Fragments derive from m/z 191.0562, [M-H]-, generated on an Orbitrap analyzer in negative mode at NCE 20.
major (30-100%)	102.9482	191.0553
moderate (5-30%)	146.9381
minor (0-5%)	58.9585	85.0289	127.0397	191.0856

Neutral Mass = 192.0634
Formula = C7H12O6
Class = Organic oxygen compounds > Organooxygen compounds > Alcohols and polyols
Groups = carboxylic acid; alcohol
Smiles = O=C(O)C1(O)CC(O)C(O)C(O)C1
Name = quinic acid
Reported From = Vicia faba, Vaccinium macrocarpon, Punica granatum and 9 more
